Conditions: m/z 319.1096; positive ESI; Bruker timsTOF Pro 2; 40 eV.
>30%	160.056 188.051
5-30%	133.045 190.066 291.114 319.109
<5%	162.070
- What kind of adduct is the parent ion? [M+H]+
- MolecularFormula: C16H15FN2O4
- Propose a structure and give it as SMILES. Cc1nc2cc(F)ccc2cc1C(=O)N1CCOC(C(=O)O)C1
